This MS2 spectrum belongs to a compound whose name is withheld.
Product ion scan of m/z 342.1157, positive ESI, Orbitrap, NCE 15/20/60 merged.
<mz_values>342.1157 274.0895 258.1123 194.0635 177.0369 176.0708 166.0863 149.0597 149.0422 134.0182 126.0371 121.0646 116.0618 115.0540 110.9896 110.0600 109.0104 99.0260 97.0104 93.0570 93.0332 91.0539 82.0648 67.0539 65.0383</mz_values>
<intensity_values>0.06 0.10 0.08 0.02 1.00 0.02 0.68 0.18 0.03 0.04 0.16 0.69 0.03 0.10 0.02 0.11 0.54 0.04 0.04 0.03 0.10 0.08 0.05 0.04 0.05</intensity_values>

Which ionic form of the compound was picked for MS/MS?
[M+H]+
Neutral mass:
341.1086
Peak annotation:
177.0369 C10H9OS+; 166.0863 C9H12NO2+; 149.0597 C9H9O2+; 121.0646 C8H9O+; 109.0104 C6H5S+
m/z 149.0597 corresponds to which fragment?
C9H9O2+
The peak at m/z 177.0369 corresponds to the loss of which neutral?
C9H11NO2
What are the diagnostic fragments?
91.0539 = benzyl/tropylium
Neutral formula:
C19H19NO3S
Which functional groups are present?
amide; methoxy; benzene ring; furan; thiophene
Annotated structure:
c1(OC)cccc(CC(=O)NCC(c2ccco2)c2cccs2)c1
